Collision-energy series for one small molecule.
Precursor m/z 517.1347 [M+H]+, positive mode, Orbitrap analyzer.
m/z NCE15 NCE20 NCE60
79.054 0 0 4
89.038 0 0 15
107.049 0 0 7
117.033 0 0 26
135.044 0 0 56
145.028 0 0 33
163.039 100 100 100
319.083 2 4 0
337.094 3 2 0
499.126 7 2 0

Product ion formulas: 163.039 C9H7O3+, 145.028 C9H5O2+, 135.044 C8H7O2+, 117.033 C8H5O+, 89.038 C7H5+
Q: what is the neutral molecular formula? C25H24O12
What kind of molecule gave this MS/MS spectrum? Alcohols and polyols
Annotated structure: O=C(C=Cc1ccc(O)c(O)c1)OC1CC(O)(C(=O)O)CC(O)C1OC(=O)C=Cc1ccc(O)c(O)c1
Source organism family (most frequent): Asteraceae
